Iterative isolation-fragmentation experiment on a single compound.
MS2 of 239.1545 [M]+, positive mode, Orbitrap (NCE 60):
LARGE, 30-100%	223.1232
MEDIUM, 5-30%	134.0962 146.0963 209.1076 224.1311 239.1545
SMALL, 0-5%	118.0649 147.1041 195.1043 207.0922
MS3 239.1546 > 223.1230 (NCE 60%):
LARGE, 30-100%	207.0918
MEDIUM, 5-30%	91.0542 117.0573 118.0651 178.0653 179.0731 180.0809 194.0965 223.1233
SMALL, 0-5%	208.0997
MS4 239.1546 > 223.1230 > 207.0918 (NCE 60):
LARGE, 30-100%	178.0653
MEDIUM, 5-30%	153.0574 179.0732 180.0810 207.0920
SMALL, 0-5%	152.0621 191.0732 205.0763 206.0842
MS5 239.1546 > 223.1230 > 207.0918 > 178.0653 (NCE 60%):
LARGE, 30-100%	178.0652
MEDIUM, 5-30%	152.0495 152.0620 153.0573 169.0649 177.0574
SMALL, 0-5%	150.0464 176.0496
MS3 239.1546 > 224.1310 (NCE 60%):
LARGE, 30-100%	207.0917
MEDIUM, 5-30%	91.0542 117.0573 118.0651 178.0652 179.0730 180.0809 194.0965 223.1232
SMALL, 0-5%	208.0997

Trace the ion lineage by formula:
C16H19N2+ -(CH4)-> C15H15N2+ -(CH4)-> C14H11N2+ -(CH3N)-> C13H8N+
C16H19N2+ -(CH3)-> C15H16N2+
Formula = C16H19N2+
Name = N,N-dimethyl-4-[2-(1-methylpyridin-1-ium-2-yl)ethenyl]aniline
Smiles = CN(C)c1ccc(C=Cc2cccc[n+]2C)cc1
